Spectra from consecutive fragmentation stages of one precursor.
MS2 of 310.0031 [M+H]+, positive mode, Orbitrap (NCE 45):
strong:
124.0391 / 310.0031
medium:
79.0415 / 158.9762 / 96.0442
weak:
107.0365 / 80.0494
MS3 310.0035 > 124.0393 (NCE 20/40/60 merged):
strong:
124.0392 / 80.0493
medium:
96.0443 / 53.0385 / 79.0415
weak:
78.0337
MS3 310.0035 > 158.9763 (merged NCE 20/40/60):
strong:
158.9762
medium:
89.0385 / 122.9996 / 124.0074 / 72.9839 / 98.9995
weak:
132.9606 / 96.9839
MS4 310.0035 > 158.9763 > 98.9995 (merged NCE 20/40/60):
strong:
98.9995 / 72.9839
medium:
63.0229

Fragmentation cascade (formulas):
C14H10Cl2NO3+ -(C8H4Cl2O)-> C6H6NO2+
C14H10Cl2NO3+ -(C7H5NO3)-> C7H5Cl2+ -(C2HCl)-> C5H4Cl+
FORMULA: C14H9Cl2NO3
SMILES: O=C(COC(=O)c1ccncc1)c1ccc(Cl)c(Cl)c1
